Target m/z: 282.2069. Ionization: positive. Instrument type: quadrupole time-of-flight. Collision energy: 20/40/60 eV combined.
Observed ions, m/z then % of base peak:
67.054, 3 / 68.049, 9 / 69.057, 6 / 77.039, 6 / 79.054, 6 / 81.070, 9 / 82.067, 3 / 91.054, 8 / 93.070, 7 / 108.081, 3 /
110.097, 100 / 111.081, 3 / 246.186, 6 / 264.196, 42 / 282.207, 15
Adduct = [M+H]+
Formula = C16H27NO3
Smiles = C1COCCC1CCCC(=O)N1CCC(O)(C2CC2)C1
